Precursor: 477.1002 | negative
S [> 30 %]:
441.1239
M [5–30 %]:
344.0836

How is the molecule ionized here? [M+Cl]-. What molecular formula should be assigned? C21H22N4O5S. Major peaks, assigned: 441.1239 C21H21N4O5S-. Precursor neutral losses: ClH (hydrogen chloride) to 441.1239. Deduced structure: Cc1nc(COc2ccc(C(=O)Nc3ccc(S(=O)(=O)N(C)C4CC4)cc3)cc2)no1. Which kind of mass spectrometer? Orbitrap ID-X. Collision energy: NCE 20.
